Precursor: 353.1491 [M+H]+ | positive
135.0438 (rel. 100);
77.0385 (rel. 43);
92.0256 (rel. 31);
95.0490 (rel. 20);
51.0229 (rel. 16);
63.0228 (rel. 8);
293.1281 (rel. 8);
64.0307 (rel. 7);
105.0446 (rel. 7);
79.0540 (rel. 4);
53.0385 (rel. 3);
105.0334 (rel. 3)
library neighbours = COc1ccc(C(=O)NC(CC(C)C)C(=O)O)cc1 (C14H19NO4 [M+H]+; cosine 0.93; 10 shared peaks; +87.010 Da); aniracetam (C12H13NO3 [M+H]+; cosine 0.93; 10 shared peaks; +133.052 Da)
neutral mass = 352.1423
formula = C20H20N2O4
precursor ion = C20H21N2O4+
diagnostic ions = 135.0438 = methylenedioxybenzyl or methoxybenzoyl; 105.0334 = benzoyl; 77.0385 = phenyl
smiles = COC(=O)C(Cc1c[nH]c2ccccc12)NC(=O)c1ccccc1OC
instrument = Orbitrap ID-X, MSn scans merged into one pseudo-MS2
collision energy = merged NCE 20/30/40/60
